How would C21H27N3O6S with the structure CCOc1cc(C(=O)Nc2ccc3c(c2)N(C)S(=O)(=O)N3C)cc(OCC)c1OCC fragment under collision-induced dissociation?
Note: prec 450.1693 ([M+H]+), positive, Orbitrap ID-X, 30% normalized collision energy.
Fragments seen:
major, 30-100%: 155.0701,183.1015 [C10H15O3+],237.1121 [C13H17O4+] | moderate, 5-30%: 127.0388,137.0596,209.0809 [C11H13O4+],211.1329 [C12H19O3+],450.1684 [C21H28N3O6S+]
